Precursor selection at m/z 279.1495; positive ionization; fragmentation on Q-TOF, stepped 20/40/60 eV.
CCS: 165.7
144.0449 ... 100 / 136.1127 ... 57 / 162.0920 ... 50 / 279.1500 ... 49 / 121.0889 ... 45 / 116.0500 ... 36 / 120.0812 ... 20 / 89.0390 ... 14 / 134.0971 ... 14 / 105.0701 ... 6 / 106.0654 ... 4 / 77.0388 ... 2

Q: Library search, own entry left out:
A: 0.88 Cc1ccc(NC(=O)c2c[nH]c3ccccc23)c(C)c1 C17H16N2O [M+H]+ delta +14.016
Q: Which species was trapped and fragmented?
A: [M+H]+
Q: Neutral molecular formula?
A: C18H18N2O
Q: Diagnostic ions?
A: 77.0388 = phenyl
Q: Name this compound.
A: N-(3,5-dimethylphenyl)-N-methyl-1H-indole-3-carboxamide
Q: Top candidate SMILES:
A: Cc1cc(C)cc(N(C)C(=O)c2c[nH]c3ccccc23)c1
